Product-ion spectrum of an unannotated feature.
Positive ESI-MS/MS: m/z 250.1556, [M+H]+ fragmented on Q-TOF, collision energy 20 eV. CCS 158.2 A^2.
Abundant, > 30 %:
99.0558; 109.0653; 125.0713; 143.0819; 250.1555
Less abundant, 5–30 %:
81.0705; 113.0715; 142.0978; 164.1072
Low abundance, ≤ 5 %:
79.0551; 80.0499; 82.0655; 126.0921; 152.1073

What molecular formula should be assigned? C13H19N3O2. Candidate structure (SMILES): C12CCCC1C2C(=O)N1CC(N2CCNC2=O)C1.
